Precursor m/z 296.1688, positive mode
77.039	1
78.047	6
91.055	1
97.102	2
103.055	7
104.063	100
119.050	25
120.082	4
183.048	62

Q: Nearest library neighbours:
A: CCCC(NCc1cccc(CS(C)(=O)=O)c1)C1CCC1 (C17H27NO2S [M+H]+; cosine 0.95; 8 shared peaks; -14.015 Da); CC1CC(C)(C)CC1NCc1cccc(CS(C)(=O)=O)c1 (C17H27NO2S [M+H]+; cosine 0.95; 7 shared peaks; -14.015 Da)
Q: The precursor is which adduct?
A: [M+H]+
Q: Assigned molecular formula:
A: C16H25NO2S
Q: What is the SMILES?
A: CCC(NCc1cccc(CS(C)(=O)=O)c1)C1CCC1
Q: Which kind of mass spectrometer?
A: Bruker timsTOF Pro 2
Q: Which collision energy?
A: 40 eV
Q: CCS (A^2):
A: 169.2
